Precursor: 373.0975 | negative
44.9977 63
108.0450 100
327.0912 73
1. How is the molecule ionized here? [M+HCOO]-
2. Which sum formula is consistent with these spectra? C16H16N4O2S
3. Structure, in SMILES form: Cn1nc(-c2cccs2)cc1CNC(=O)c1cc(C2CC2)on1
4. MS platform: Orbitrap ID-X
5. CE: 15% (normalized)
